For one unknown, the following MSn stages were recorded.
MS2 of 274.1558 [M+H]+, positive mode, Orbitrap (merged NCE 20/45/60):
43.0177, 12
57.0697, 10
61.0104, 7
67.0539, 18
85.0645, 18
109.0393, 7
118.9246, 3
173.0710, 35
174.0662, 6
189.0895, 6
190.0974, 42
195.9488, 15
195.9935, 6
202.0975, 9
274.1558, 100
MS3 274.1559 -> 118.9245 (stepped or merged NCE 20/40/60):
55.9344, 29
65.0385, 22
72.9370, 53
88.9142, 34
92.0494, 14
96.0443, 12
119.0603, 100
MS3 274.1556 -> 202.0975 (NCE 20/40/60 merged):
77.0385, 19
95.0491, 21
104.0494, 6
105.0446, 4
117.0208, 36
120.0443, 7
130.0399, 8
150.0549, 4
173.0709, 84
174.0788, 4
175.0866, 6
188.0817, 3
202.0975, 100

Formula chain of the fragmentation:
C15H20N3O2+ -(C4H8O)-> C11H12N3O+
{"formula": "C15H19N3O2", "smiles": "COc1ccc2nc(NCC3CCCO3)c(C)nc2c1"}
